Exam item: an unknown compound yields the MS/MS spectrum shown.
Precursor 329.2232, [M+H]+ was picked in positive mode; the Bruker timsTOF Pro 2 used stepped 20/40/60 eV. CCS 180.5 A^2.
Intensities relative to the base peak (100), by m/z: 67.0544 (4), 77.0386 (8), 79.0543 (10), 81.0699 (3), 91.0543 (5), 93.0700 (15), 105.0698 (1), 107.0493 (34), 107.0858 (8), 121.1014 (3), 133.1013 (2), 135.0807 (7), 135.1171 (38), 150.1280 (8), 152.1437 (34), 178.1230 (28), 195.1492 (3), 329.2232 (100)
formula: C20H28N2O2
smiles: CC(Cc1ccc(O)cc1)NC(=O)N1CC2CC3CC(C2)CC1C3
